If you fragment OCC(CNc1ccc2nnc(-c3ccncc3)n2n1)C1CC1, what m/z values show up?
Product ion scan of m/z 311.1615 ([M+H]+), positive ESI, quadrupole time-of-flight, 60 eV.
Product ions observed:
tall (> 30 %) | 105.0447 / 91.0418
medium (5–30 %) | 225.0878 [C11H9N6+] / 212.0802 / 198.0775 [C10H8N5+] / 170.0716 / 169.0633 / 79.0417 [C5H5N+]
CCS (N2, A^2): 176.9
